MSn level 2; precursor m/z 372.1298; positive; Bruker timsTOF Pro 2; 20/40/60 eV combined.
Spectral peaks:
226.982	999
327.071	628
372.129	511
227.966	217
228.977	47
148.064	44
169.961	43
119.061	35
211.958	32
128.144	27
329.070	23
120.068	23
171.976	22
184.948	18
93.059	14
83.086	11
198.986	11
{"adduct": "[M+H]+", "neutral_mass": "371.1208", "precursor_ion": "C16H27BrN3O2+", "formula": "C16H26BrN3O2", "rdbe": "5", "groups": "amide, tertiary amine, pyridine, aryl bromide", "smiles": "Cc1c(Br)cc(C(=O)NC(CC(C)C)CN(C)C)c(=O)n1C"}
